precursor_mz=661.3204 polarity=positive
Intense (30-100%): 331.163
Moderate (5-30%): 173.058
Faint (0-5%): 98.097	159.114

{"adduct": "[2M+H]+", "formula": "C16H21F3N2O2", "precursor_ion": "C32H43F6N4O4+", "fragments": "331.163 C16H22F3N2O2+, 159.114 C7H15N2O2+", "groups": "alcohol; urea; benzene ring; trifluoromethyl", "smiles": "CC(NC(=O)NC1CCC(O)CC1)c1ccc(C(F)(F)F)cc1", "instrument": "Bruker timsTOF Pro 2", "collision_energy": "stepped 20/40/60 eV", "ccs": "256.6"}
